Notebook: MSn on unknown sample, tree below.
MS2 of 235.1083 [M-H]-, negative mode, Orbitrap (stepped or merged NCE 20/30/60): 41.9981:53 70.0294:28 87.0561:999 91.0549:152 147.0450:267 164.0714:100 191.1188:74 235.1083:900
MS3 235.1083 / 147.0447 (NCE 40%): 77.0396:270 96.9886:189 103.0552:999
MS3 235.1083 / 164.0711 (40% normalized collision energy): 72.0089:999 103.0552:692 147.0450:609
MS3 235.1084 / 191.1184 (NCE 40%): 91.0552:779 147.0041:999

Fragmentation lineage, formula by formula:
C12H15N2O3-, minus C3H8N2O gives C9H7O2-
C12H15N2O3-, minus C3H5NO gives C9H10NO2-
C12H15N2O3-, minus CO2 gives C11H15N2O-
Formula	C12H16N2O3
Smiles	CC(N)C(=O)NC(Cc1ccccc1)C(=O)O
Name	Ala-phe
